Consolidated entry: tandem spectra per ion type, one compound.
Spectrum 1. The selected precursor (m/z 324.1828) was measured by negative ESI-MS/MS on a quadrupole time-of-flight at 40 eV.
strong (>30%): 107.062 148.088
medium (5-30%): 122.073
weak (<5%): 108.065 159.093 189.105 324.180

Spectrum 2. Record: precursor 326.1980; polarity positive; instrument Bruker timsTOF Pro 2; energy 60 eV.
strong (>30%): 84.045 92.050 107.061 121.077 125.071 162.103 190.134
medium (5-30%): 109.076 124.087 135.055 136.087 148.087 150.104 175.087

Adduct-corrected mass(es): 325.1901 from 324.1828 as [M-H]-; 325.1907 from 326.1980 as [M+H]+.
What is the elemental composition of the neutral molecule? C18H23N5O
Fragmentation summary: from the [M-H]- precursor, 189.105 C11H13N2O-, 159.093 C10H11N2-, 148.088 C8H10N3-, 122.073 C6H8N3-, 107.062 C6H7N2-
In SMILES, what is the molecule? Cc1cccc(NC(=O)C2CCCN(c3cc(C)nc(C)n3)C2)n1
